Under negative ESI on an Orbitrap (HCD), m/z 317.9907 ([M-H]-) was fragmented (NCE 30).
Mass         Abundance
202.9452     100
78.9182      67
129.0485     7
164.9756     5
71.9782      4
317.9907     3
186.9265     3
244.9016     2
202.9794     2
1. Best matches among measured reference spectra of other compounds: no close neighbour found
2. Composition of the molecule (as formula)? C10H14BrN3O2S
3. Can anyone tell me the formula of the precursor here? C10H13BrN3O2S-
4. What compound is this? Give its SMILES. CC(C)CNC(=S)NNC(=O)c1ccc(Br)o1
